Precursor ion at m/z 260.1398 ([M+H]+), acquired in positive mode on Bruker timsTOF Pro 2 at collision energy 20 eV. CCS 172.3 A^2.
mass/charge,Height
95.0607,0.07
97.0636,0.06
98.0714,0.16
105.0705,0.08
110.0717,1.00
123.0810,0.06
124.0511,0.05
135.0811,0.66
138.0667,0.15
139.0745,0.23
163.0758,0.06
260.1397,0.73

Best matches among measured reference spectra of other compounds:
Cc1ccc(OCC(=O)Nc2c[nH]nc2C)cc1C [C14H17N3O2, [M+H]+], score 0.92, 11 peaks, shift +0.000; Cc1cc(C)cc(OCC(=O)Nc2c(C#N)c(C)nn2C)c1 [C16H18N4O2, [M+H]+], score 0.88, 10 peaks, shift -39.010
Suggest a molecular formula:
C14H17N3O2
Ion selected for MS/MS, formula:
C14H18N3O2+
What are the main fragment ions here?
138.0667 C6H8N3O+; 135.0811 C9H11O+; 110.0717 C5H8N3+; 105.0705 C8H9+; 98.0714 C4H8N3+
Can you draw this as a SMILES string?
Cc1cc(C)cc(OCC(=O)Nc2c[nH]nc2C)c1
